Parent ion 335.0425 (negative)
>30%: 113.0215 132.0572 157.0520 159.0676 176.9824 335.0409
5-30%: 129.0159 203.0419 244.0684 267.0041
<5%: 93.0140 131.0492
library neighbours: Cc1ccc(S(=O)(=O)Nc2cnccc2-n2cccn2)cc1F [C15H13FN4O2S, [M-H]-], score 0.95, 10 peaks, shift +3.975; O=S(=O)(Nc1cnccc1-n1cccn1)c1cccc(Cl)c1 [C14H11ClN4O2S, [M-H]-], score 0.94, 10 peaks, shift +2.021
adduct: [M-H]-
candidate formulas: C9H13F4N2O5P (-0.1 ppm), C14H10F2N4O2S (+1.6 ppm), C19H7F3N2O (-3.8 ppm), C7H10F5N6O2P (-7.5 ppm); 114 CHNOPSFCl formulas within 10 ppm
formula: C14H10F2N4O2S
fragments: 176.9824 C6H3F2O2S-, 157.0520 C8H5N4-, 113.0215 C6H3F2-
groups: sulfonamide, benzene ring, pyridine, pyrazole, aryl fluoride
smiles: O=S(=O)(Nc1cnccc1-n1cccn1)c1ccc(F)c(F)c1
instrument: Bruker timsTOF Pro 2
collision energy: 40 eV
ccs: 165.7
